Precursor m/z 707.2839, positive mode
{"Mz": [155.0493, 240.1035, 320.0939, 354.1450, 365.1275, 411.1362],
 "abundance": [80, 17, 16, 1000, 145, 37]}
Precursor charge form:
[2M+H]+
Based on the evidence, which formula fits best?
C19H19N3O4
Top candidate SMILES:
c1ccc2ccccc2c1C(=O)N1CCOCC1c1noc(COC)n1
MS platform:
Bruker timsTOF Pro 2
CE:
20 eV
CCS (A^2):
263.1
